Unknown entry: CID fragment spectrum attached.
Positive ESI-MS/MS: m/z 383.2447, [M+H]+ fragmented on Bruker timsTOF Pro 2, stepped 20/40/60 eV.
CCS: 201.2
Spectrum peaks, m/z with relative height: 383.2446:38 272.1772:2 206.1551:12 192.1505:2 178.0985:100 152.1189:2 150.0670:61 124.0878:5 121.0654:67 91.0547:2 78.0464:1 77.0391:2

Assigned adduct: [M+H]+. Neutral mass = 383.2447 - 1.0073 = 382.2374 Da.
Of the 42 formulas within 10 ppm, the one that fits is C22H30N4O2 (+1.4 ppm, RDBE 10).
Annotated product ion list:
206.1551 C13H20NO+, loss of C9H11N3O
178.0985 C9H12N3O+, loss of C13H19NO
150.0670 C7H8N3O+, loss of C15H23NO
124.0878 C6H10N3+, loss of C16H21NO2
121.0654 C8H9O+, loss of C14H22N4O; methoxybenzyl
Give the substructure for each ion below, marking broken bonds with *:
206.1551 *N(Cc1ccc(OC)cc1)C(C)C1CC1
178.0985 *C(=O)Nc1cc(C2CCC2)nn1C
121.0654 *Cc1ccc(OC)cc1
The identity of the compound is c1(OC)ccc(CN(C(=O)Nc2cc(C3CCC3)nn2C)C(C)C2CC2)cc1, formula C22H30N4O2.
